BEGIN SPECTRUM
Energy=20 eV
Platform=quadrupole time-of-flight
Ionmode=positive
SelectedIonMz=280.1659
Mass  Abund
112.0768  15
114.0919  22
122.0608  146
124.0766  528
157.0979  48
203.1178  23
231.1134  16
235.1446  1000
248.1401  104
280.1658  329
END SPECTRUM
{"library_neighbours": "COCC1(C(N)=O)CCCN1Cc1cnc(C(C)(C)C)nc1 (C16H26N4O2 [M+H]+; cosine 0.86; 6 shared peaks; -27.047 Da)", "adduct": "[M+H]+", "neutral_mass": "279.1583", "formula": "C14H21N3O3", "fragments": "248.1401 C13H18N3O2+; 235.1446 C13H19N2O2+; 157.0979 C7H13N2O2+; 124.0766 C7H10NO+; 122.0608 C7H8NO+", "smiles": "COCC1(C(N)=O)CCCN1Cc1cncc(OC)c1"}
